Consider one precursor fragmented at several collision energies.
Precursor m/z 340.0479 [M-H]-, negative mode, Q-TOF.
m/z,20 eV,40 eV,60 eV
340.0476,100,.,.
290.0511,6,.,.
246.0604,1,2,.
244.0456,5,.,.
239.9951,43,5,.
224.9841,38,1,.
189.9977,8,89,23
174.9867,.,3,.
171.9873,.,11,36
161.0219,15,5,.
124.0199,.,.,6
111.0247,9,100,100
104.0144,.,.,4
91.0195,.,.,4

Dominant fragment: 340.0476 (C12H13F3NO5S-) at low energy, 111.0247 (C6H4FO-) at high energy.
Q: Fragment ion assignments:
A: 239.9951 C7H5F3NO3S-; 224.9841 C7H4F3O3S-; 189.9977 C6H5FNO3S-; 171.9873 C6H3FNO2S-; 161.0219 C7H4F3O-; 111.0247 C6H4FO-
Q: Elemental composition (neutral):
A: C12H14F3NO5S
Q: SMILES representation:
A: CC(C)C(NS(=O)(=O)c1cc(F)ccc1OC(F)F)C(=O)O
Q: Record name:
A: (2R)-2-[2-(difluoromethoxy)-5-fluorobenzenesulfonamido]-3-methylbutanoic acid
